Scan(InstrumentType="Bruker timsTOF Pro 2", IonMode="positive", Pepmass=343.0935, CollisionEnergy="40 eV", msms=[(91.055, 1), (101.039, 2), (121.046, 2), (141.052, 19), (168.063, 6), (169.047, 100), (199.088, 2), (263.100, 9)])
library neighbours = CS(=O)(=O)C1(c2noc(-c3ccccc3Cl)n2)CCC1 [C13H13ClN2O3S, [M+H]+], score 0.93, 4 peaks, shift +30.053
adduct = [M+H]+
formula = C15H16F2N2O3S
fragments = 141.052 C8H7F2+
groups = sulfone; benzene ring
name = 5-[4-(1,1-difluoroethyl)phenyl]-3-(1-methanesulfonylcyclobutyl)-1,2,4-oxadiazole
smiles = CC(F)(F)c1ccc(-c2nc(C3(S(C)(=O)=O)CCC3)no2)cc1
